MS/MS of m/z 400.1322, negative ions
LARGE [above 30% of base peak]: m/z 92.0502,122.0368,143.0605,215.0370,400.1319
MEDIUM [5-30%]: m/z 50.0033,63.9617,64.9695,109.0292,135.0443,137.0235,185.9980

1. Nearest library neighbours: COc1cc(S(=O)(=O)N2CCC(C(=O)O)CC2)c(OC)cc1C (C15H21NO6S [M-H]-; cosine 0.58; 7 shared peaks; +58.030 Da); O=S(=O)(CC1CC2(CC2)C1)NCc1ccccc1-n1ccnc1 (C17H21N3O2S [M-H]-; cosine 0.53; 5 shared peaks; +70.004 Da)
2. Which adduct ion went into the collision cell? [M-H]-
3. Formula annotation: C20H23N3O4S
4. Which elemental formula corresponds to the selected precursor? C20H22N3O4S-
5. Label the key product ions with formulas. 143.0605 C9H7N2-; 135.0443 C8H7O2-; 64.9695 HO2S-; 63.9617 O2S-; 50.0033 C3N-
6. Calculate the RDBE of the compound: 11
7. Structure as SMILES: COc1cc(S(=O)(=O)NC(C)c2ccc(-n3ccnc3)cc2)c(OC)cc1C
8. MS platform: Orbitrap ID-X, MSn scans merged into one pseudo-MS2
9. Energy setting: stepped or merged NCE 20/40/45/60
